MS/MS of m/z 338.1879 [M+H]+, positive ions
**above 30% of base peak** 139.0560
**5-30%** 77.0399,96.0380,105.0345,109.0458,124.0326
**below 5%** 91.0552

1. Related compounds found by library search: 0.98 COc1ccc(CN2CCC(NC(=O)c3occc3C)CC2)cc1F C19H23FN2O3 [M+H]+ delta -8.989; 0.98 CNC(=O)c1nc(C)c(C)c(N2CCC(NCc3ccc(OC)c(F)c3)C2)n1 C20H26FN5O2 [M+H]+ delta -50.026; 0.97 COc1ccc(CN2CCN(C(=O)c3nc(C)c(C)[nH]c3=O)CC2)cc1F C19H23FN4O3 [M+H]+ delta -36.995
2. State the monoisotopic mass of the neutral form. 337.1802
3. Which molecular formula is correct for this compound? C17H24FN3O3
4. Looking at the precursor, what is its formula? C17H25FN3O3+
5. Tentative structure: COc1ccc(CN(C)CC(=O)N2CCC(C(N)=O)CC2)cc1F
6. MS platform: Bruker timsTOF Pro 2
7. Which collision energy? 60 eV
8. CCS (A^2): 179.4
